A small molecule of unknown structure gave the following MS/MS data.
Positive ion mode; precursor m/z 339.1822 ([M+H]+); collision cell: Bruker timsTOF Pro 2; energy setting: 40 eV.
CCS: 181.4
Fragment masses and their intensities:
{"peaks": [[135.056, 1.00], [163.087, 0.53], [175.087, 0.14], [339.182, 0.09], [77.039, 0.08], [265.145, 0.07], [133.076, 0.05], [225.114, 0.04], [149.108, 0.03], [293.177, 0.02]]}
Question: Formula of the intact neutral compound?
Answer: C19H22N4O2
Question: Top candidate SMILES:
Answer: CCn1nc(C2CC2)cc1C(=O)N1c2ccccc2NC(=O)C1(C)C
